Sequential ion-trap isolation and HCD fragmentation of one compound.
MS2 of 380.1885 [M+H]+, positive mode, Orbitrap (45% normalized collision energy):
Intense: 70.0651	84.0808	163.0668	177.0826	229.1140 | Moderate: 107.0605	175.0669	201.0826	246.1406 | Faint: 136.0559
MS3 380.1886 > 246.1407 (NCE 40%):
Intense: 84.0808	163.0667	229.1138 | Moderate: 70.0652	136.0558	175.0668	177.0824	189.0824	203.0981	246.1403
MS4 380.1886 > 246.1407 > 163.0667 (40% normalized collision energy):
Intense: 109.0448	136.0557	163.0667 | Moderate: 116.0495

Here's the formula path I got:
C21H23FN5O+ -(C7H6N2O)-> C14H17FN3+ -(C5H9N)-> C9H8FN2+
1. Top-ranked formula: C21H22FN5O
2. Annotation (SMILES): O=C(CCc1cncnc1)N1CCCCC1c1ncc(-c2cccc(F)c2)[nH]1
